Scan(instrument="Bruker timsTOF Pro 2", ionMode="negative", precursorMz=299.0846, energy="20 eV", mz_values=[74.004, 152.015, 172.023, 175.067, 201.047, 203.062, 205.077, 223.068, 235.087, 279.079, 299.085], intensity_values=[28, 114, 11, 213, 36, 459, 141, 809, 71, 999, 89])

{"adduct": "[M-H]-", "formula": "C13H14F2N2O4", "fragments": "279.079 C13H12FN2O4-, 223.068 C11H9F2N2O-, 203.062 C11H8FN2O-", "smiles": "COCC1(C(=O)O)CCCN1C(=O)c1ncc(F)cc1F"}
